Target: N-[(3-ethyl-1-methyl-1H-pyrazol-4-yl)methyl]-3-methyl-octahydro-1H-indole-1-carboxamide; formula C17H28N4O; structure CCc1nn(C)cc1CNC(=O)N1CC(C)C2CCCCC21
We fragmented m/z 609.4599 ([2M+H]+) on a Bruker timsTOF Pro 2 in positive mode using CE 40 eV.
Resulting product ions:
strong (>30%): 111.092 [C6H11N2+] 305.234 [C17H29N4O+]
medium (5-30%): 123.091 [C7H11N2+] 166.097 [C8H12N3O+]
weak (<5%): 166.120
CCS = 261.1
